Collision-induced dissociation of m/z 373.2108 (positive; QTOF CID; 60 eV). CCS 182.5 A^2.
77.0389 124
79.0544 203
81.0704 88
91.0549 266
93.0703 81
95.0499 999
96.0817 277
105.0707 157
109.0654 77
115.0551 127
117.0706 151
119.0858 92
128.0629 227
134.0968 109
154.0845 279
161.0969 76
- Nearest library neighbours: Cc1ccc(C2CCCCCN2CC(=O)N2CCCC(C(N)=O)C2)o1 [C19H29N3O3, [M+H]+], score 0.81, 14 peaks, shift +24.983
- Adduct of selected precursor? [M+H]+
- Possible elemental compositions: C15H29N6O3P (-0.9 ppm), C19H27F3N2O2 (+2.8 ppm), C24H27F3 (-8.0 ppm); 56 CHNOPSFCl formulas within 10 ppm
- Identify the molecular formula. C19H27F3N2O2
- Which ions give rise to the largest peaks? 154.0845 C6H11F3N+, 134.0968 C9H12N+, 119.0858 C9H11+, 96.0817 C6H10N+, 93.0703 C7H9+, 81.0704 C6H9+, 79.0544 C6H7+, 77.0389 C6H5+
- How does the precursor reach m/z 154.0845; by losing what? C13H17NO2
- Which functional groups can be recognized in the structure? amide, tertiary amine, piperidine, furan, trifluoromethyl
- SMILES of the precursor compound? Cc1ccc(C2CCCCCN2CC(=O)N2CCCC(C(F)(F)F)C2)o1
